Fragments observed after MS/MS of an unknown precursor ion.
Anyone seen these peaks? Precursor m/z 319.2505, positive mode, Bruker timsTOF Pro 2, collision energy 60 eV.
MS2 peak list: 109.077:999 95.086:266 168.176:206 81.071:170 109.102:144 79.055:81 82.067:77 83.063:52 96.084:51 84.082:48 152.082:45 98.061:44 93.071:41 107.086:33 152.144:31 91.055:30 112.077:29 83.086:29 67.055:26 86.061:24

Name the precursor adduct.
[M+H]+
Give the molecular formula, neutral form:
C18H30N4O
Q: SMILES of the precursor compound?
Cn1ccc(CCNC(=O)N2CCCC3(CCCCC3)CC2)n1
